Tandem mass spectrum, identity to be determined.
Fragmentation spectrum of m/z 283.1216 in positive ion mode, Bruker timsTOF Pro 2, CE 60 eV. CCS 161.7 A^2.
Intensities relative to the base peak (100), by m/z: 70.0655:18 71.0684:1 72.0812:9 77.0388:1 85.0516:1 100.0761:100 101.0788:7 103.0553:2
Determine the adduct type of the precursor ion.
[M+H]+
Neutral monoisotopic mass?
282.1135
Annotation, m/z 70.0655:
C4H8N+
Telltale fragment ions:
100.0761 = methylene-morpholinium
Neutral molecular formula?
C14H19ClN2O2
Molecular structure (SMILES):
O=C(CN1CCOCC1)NCCc1ccc(Cl)cc1
Identify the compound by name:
N-[2-(4-chlorophenyl)ethyl]-2-(morpholin-4-yl)acetamide
